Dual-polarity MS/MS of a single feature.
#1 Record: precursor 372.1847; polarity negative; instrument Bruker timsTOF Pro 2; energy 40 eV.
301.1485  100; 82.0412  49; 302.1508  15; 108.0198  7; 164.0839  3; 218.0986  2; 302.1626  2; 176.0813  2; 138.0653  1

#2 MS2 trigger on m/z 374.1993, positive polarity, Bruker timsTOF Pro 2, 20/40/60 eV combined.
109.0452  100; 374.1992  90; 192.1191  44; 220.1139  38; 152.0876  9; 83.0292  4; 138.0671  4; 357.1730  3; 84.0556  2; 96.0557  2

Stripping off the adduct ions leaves 373.1920 from 372.1847 as [M-H]-, 373.1920 from 374.1993 as [M+H]+.
Q: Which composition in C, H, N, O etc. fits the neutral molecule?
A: C19H24FN5O2
Q: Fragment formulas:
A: from the [M+H]+ precursor, 357.1730 C19H22FN4O2+; 220.1139 C13H15FNO+; 192.1191 C12H15FN+; 152.0876 C9H11FN+; 109.0452 C7H6F+
Q: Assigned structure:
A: NC(=O)CCn1ccc(NC(=O)C2CCCN(Cc3cccc(F)c3)C2)n1
